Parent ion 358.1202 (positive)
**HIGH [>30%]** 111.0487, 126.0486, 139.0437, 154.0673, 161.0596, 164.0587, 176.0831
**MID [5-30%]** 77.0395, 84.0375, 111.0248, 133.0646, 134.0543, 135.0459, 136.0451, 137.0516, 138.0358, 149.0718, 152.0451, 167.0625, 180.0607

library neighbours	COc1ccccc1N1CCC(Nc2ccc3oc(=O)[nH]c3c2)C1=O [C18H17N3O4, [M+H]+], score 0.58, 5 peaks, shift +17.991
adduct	[M+H]+
candidate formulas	C18H16FN3O4 (+1.2 ppm), C21H15F4N (-3.2 ppm), C14H12FN9O2 (+8.7 ppm), C16H24NO4PS (-9.6 ppm); 88 CHNOPSFCl formulas within 10 ppm
formula	C18H16FN3O4
smiles	COc1ccc(F)c(NCc2noc(C3COc4ccccc4O3)n2)c1
name	N-{[5-(2,3-dihydro-1,4-benzodioxin-2-yl)-1,2,4-oxadiazol-3-yl]methyl}-2-fluoro-5-methoxyaniline
instrument	Bruker timsTOF Pro 2
collision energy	60 eV
ccs	180.5
